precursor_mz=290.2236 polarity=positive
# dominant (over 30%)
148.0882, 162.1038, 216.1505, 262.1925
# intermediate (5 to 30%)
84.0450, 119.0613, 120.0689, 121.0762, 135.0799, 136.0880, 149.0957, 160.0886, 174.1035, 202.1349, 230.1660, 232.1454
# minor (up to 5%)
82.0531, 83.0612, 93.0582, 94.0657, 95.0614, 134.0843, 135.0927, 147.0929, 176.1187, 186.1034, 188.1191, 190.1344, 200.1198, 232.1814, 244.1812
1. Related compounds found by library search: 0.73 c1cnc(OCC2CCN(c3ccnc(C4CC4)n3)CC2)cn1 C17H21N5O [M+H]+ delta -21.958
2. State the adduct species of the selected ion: [M+H]+
3. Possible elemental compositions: C17H27N3O (+3.2 ppm), C10H24FN9 (+8.5 ppm), C14H31N3OS (-8.5 ppm); 6 CHNOPSFCl formulas within 10 ppm
4. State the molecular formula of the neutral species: C17H27N3O
5. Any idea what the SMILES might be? CCC1(CO)CCCN(c2cc(C)nc(C3CCC3)n2)C1
6. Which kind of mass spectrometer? Bruker timsTOF Pro 2
7. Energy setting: 60 eV
8. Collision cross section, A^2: 173.9
